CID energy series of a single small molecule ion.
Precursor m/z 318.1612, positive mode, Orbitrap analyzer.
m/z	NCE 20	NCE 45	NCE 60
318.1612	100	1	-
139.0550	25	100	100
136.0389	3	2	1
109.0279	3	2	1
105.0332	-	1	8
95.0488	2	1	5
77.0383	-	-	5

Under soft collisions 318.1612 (C17H21FN3O2+) leads; under hard collisions 139.0550 (C8H8FO+) leads.
Which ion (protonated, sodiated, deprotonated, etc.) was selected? [M+H]+. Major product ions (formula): 139.0550 C8H8FO+. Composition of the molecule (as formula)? C17H20FN3O2. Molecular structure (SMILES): O(C)c1ccc(Cn2cc3c(n2)CC(C)(C)CNC3=O)cc1F. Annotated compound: 2-[(3-fluoro-4-methoxyphenyl)methyl]-7,7-dimethyl-2H,4H,5H,6H,7H,8H-pyrazolo[4,3-c]azepin-4-one.
